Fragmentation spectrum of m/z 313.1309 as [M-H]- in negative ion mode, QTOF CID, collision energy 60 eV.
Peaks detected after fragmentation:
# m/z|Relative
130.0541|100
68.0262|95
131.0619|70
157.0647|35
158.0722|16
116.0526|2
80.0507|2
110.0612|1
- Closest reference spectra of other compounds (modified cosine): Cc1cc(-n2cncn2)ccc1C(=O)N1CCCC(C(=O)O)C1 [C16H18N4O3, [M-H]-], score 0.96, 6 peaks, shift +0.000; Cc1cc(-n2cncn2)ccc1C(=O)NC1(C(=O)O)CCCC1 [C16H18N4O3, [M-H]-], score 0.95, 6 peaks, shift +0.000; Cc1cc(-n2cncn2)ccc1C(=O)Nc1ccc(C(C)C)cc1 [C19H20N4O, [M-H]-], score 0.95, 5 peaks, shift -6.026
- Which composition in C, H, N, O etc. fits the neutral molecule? C16H18N4O3
- Write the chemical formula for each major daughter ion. 158.0722 C9H8N3-; 157.0647 C11H9O-; 68.0262 C2H2N3-
- Predicted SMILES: Cc1cc(-n2cncn2)ccc1C(=O)NC1CCC(C(=O)O)C1
